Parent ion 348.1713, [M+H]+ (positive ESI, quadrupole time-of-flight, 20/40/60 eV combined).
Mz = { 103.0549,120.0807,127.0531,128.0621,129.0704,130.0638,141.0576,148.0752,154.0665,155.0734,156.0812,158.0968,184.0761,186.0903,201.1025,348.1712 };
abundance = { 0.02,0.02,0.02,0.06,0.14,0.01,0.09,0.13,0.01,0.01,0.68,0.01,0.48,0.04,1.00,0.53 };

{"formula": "C21H21N3O2", "smiles": "N(C(=O)c1cc2ccc(C)cc2nc1C)C1CCCc2[nH]c(=O)ccc21"}
